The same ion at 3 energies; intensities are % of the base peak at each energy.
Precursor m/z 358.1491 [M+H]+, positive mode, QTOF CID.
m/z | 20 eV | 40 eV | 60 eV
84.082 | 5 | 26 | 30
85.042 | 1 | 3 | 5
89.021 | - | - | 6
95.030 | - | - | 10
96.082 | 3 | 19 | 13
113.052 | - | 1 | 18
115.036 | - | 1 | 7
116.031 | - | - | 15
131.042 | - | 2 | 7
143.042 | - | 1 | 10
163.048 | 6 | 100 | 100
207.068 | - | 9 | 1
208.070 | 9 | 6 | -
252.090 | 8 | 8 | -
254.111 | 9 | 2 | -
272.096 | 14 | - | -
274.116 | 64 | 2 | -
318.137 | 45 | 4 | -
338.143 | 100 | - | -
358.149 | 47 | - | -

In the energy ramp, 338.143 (C15H18F2N5O2+) starts as the base peak and 163.048 (C6H6F3N2+) ends as it.
Q: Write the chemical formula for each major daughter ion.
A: 338.143 C15H18F2N5O2+; 318.137 C15H17FN5O2+; 274.116 C12H15F3N3O+; 163.048 C6H6F3N2+; 96.082 C6H10N+; 84.082 C5H10N+
Q: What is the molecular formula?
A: C15H18F3N5O2
Q: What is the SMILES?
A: Cc1cn(CC(=O)NC2CCCC2Oc2cn[nH]c2)nc1C(F)(F)F
